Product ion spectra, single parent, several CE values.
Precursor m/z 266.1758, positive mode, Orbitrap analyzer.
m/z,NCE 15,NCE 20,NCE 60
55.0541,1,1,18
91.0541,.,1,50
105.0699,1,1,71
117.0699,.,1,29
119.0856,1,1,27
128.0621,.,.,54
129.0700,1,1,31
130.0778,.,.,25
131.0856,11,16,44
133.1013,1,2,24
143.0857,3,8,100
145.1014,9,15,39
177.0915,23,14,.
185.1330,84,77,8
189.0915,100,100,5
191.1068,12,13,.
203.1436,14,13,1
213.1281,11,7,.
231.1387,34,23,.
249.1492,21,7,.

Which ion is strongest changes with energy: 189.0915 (C12H13O2+) at the low end, 143.0857 (C11H11+) at the high end.
In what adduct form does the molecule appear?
[M+NH4]+
Elemental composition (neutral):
C15H20O3
Q: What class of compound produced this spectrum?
Terpene lactones
Structure, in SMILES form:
C=C1C(=O)OC23C1CCC(C)C2CCC1(C)OC13
What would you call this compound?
Arteannuin B
